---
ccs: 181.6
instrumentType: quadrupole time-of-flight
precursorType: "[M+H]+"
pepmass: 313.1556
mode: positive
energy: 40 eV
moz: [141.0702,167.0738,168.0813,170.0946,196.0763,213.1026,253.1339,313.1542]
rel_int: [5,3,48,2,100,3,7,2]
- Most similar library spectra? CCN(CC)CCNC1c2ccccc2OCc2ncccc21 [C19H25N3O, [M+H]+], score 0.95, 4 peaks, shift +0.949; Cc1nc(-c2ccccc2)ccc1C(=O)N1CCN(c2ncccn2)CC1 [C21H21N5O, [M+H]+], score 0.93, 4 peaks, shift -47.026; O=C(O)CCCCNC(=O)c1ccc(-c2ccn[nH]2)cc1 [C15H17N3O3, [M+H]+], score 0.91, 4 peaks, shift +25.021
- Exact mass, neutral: 312.1474
- Which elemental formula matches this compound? C18H20N2O3
- Assign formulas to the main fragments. 253.1339 C16H17N2O+; 196.0763 C13H10NO+; 168.0813 C12H10N+; 167.0738 C12H9N+
- Canonical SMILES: COC(=O)C(C)(C)NC(=O)c1ccc(-c2ccccc2)nc1C
